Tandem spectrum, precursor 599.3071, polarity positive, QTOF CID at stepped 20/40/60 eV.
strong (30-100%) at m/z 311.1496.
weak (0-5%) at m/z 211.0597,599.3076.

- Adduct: [2M+Na]+
- Formula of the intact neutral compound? C15H20N4O2
- Give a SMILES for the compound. c1cccc(-n2cnc(C(=O)NC(C)(CO)CCC)n2)c1
